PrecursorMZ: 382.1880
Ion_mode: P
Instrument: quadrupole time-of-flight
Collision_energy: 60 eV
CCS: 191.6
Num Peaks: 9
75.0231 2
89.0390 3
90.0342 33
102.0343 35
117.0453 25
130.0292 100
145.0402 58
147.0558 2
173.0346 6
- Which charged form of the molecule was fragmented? [M+H]+
- Annotate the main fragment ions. 173.0346 C9H5N2O2+; 145.0402 C8H5N2O+; 130.0292 C8H4NO+; 117.0453 C7H5N2+
- What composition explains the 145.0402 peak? C8H5N2O+
- Name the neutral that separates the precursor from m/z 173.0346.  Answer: C11H19N3O
- Empirical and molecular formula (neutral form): C20H23N5O3
- RDBE: 12
- Any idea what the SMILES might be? Cc1noc(C2CCN(C(=O)c3nn(CC(C)C)c(=O)c4ccccc34)C2)n1
